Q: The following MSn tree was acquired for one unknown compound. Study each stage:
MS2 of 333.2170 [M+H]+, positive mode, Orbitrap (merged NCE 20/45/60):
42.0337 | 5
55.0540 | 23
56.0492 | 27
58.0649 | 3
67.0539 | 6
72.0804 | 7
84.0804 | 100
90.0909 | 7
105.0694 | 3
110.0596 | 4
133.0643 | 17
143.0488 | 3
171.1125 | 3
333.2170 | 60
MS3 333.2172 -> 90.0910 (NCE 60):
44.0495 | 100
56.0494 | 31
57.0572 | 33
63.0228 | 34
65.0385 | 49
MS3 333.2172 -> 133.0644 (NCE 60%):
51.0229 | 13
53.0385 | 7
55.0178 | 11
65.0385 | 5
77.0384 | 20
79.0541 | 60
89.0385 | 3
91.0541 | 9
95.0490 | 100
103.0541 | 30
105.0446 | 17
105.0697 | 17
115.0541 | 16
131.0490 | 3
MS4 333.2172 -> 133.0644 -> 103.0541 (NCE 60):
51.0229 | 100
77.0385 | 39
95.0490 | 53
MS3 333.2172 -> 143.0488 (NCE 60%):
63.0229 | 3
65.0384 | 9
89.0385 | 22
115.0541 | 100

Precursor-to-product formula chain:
C19H29N2O3+ -(C15H17NO2)-> C4H12NO+
C19H29N2O3+ -(C10H20N2O2)-> C9H9O+ -(CH2O)-> C8H7+
C19H29N2O3+ -(C9H22N2O2)-> C10H7O+
Q: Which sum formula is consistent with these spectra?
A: C19H28N2O3
Q: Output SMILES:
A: C1CN(C(=O)C2(O)Cc3ccccc3C2)CCC1N(C)CCCO
